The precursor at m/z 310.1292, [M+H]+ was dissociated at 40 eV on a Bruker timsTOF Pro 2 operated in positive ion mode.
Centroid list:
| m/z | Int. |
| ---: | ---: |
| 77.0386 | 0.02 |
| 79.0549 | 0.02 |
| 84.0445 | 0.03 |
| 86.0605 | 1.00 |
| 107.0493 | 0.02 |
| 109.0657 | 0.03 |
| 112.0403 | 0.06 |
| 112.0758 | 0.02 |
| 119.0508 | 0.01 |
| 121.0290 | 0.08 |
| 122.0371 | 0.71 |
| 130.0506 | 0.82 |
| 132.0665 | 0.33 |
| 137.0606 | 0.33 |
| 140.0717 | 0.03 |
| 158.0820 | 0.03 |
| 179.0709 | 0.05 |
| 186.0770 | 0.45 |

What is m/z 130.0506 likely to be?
C5H8NO3+
Which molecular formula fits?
C15H19NO6
Tentative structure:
COc1ccccc1OCCC(=O)N1CCOCC1C(=O)O
